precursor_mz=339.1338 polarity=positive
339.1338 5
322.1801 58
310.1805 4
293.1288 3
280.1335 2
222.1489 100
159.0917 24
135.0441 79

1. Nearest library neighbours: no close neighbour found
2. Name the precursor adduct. [M+H]+
3. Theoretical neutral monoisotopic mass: 338.1267
4. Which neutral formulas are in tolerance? C19H18N2O4 (-0.4 ppm), C13H19N6O3P (+2.7 ppm), C14H27ClN2OS2 (+3.5 ppm); 35 CHNOPSFCl formulas within 5 ppm
5. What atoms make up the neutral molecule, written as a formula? C19H18N2O4
6. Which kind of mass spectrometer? Orbitrap ID-X
7. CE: 15% (normalized)
